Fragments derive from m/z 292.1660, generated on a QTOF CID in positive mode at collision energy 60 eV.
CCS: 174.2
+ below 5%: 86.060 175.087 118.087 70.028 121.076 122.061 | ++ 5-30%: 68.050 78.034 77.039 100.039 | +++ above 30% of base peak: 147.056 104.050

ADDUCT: [M+H]+
FORMULA: C15H21N3O3
SMILES: COC1CN(C(=O)Nc2ccc(C3CCC3)cn2)CC1O
